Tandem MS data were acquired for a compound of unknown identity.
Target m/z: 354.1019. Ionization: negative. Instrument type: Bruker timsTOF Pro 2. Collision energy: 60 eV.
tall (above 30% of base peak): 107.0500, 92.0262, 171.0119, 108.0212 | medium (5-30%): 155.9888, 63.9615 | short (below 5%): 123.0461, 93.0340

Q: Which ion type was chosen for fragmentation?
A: [M-H]-
Q: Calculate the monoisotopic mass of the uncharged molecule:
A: 355.1090
Q: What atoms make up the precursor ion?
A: C16H20NO6S-
Q: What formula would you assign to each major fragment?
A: 171.0119 C7H7O3S-; 107.0500 C7H7O-; 92.0262 C6H4O-
Q: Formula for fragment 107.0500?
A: C7H7O-
Q: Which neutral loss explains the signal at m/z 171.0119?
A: C9H13NO3
Q: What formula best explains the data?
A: C16H21NO6S
Q: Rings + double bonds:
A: 7
Q: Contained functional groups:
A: carboxylic acid; amide; methoxy; benzene ring; pyrrolidine
Q: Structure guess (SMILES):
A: COc1ccc(S(=O)(=O)CC(C)C(=O)N2CCC(C(=O)O)C2)cc1
